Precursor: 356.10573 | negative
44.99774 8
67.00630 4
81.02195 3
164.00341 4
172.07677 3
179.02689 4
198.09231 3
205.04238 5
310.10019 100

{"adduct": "[M+HCOO]-", "candidate_formulas": "C19H18ClNO (-0.5 ppm), C8H16F2N7O2P (+1.3 ppm), C10H22N3O4PS (+2.1 ppm), C9H18F5N3OS (-5.0 ppm); 22 CHNOPSFCl formulas within 5 ppm", "formula": "C19H18ClNO", "fragments": "310.10019 C19H17ClNO-; 205.04238 C12H10ClO-; 198.09231 C13H12NO-; 179.02689 C10H8ClO-; 164.00341 C9H5ClO-; 81.02195 C4H3NO-; 67.00630 C3HNO-", "rdbe": "11", "smiles": "O=C1C=C(NCc2ccccc2)CC(c2ccc(Cl)cc2)C1", "instrument": "Orbitrap ID-X, MSn scans merged into one pseudo-MS2", "collision_energy": "merged NCE 15/20/40/60"}
